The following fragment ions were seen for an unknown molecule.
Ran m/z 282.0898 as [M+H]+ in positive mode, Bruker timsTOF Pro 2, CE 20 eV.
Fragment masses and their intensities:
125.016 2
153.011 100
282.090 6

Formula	C14H16ClNO3
Rdbe	7
Smiles	Cc1ccc(C(=O)N(CC(=O)O)CC2CC2)c(Cl)c1
Name	2-[1-(2-chloro-4-methylphenyl)-N-(cyclopropylmethyl)formamido]acetic acid
